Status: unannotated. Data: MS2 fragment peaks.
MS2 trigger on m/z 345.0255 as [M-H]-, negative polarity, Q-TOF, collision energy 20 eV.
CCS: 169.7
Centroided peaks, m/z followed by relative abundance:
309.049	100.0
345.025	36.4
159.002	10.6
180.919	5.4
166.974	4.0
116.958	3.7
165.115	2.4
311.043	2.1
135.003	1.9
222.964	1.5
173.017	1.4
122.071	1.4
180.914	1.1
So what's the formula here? C12H15ClN4O2S2. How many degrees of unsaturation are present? 7. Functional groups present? tertiary amine; sulfonamide; piperazine; thiophene; imidazole; aryl chloride. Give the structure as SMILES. CN1CCN(S(=O)(=O)c2ccc(Cl)s2)CC1c1ncc[nH]1.
